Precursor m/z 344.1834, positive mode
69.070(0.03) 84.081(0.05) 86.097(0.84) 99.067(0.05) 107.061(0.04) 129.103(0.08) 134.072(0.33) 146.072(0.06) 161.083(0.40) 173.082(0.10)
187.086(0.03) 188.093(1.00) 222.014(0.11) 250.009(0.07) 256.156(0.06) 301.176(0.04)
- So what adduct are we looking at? [M+H]+
- Predicted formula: C16H21N7O2
- Exercise: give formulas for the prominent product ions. 188.093 C9H10N5+; 146.072 C8H8N3+; 134.072 C7H8N3+; 129.103 C6H13N2O+; 86.097 C5H12N+
- Predicted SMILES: CCCCC(NC(N)=O)c1nc(-c2cnn3c(C)cc(C)nc23)no1
- Which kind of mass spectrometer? Bruker timsTOF Pro 2
- Collision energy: 40 eV
- Collision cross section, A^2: 181.7
